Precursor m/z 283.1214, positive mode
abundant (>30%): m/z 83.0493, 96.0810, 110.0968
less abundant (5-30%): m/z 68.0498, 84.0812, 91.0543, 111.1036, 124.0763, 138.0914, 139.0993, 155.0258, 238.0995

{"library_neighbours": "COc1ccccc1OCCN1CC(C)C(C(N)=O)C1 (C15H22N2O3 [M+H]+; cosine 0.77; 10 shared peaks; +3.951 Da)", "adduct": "[M+H]+", "candidate_formulas": "C7H19ClN8S (-0.2 ppm), C14H19ClN2O2 (+2.2 ppm), C10H23N2O3PS (-9.1 ppm); 28 CHNOPSFCl formulas within 10 ppm", "formula": "C14H19ClN2O2", "precursor_ion": "C14H20ClN2O2+", "fragments": "238.0995 C13H17ClNO+, 139.0993 C8H13NO+, 124.0763 C7H10NO+, 110.0968 C7H12N+, 96.0810 C6H10N+, 91.0543 C7H7+, 83.0493 C5H7O+, 68.0498 C4H6N+", "smiles": "Clc1ccc(OCCN2CC(C)C(C(N)=O)C2)cc1", "instrument": "Bruker timsTOF Pro 2", "collision_energy": "40 eV", "ccs": "168.6"}
